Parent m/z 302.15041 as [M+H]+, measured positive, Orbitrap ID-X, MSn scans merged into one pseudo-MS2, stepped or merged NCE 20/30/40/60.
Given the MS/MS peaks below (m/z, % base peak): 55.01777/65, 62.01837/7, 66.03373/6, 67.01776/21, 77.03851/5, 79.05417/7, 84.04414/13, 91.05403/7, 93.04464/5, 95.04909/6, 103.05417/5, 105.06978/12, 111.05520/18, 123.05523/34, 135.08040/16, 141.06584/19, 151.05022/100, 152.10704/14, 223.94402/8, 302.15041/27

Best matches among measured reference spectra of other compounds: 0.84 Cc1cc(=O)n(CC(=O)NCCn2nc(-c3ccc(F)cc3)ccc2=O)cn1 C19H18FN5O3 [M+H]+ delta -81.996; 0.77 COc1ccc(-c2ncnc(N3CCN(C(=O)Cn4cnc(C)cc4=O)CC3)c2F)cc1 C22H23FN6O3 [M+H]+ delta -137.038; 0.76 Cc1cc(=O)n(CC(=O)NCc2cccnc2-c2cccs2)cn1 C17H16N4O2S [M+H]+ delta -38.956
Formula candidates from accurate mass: C11H22F3N3OS (-1.4 ppm), C10H25Cl2N5O (-1.6 ppm), C16H19N3O3 (+1.6 ppm), C14H21F2N3S (+2.4 ppm), C15H24ClNO3 (-4.4 ppm); 15 CHNOPSFCl formulas within 5 ppm
Composition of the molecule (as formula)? C16H19N3O3
Formula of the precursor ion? C16H20N3O3+
Key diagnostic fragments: 91.05403 = benzyl/tropylium
Annotated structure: COc1ccccc1CCNC(=O)Cn1cnc(C)cc1=O
